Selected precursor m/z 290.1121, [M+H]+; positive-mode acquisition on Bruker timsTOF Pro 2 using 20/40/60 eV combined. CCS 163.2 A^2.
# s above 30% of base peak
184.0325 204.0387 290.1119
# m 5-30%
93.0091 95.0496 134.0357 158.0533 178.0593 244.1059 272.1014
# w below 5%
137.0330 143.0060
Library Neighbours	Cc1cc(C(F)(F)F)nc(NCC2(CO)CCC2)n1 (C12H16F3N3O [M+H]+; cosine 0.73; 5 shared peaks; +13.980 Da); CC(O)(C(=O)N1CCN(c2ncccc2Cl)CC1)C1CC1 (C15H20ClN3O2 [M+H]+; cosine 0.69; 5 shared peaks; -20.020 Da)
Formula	C12H14F3N3O2
Fragments	272.1014 C12H13F3N3O+; 244.1059 C11H13F3N3+; 204.0387 C7H5F3N3O+; 178.0593 C6H7F3N3+; 95.0496 C6H7O+
Neutral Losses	H2O (water) to 272.1014, CH2O2 (formic acid (or H2O + CO)) to 244.1059
Rdbe	6
Groups	carboxylic acid; pyrimidine; trifluoromethyl
Smiles	Cc1nc(NC2CCCC2C(=O)O)cc(C(F)(F)F)n1
